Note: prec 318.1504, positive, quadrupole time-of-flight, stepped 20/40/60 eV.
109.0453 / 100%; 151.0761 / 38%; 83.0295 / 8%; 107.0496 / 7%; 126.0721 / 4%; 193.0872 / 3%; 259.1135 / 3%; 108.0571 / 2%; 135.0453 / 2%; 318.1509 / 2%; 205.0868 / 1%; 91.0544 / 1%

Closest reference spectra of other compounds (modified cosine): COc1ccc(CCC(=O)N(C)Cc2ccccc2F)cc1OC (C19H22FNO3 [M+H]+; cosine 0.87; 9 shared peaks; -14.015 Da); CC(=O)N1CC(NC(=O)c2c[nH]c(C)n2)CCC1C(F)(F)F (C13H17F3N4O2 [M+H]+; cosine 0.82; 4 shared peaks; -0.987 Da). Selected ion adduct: [M+H]+. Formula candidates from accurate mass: C18H20FNO3 (+1.3 ppm), C12H21FN5O2P (+4.5 ppm), C11H25FNO6P (+8.7 ppm), C8H24ClN7O2S (+9.6 ppm); 38 CHNOPSFCl formulas within 10 ppm. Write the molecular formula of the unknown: C18H20FNO3. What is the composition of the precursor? C18H21FNO3+. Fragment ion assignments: 126.0721 C7H9FN+, 109.0453 C7H6F+, 107.0496 C7H7O+. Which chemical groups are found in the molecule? amide, methoxy, benzene ring, aryl fluoride. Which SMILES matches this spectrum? COc1ccc(CCC(=O)NCc2ccc(F)cc2)cc1OC. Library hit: 3-(3,4-dimethoxyphenyl)-N-[(4-fluorophenyl)methyl]propanamide.
